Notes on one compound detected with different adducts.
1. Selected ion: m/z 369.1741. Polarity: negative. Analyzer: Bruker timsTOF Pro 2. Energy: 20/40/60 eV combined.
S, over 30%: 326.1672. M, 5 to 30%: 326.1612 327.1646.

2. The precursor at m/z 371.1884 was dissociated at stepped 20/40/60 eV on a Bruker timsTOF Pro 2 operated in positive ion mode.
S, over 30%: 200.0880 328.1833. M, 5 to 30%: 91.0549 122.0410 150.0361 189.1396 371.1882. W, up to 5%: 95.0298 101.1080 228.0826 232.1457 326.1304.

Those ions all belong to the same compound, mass 370.1814 from 369.1741 as [M-H]-; 370.1811 from 371.1884 as [M+H]+.
FORMULA: C20H23FN4O2
FRAGMENTS: from the [M-H]- precursor, 327.1646 C18H20FN4O-; 326.1672 C19H21FN3O-
SMILES: NC(=O)N1CCCN(C(C(=O)Nc2ccc(F)cc2)c2ccccc2)CC1
